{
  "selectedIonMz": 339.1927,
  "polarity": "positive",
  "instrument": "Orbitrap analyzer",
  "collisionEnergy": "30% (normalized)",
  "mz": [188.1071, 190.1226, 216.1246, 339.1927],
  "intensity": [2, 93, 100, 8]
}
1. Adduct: [M+H]+
2. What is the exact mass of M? 338.1855
3. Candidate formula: C18H22N6O
4. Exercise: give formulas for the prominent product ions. 216.1246 C11H14N5+, 190.1226 C12H16NO+
5. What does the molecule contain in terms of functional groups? methoxy; aniline nitrogen; benzene ring; piperidine; pyrazole; pyrimidine
6. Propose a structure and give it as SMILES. COc1cccc(N2CCCC(Nc3ncnc4c3cnn4C)C2)c1
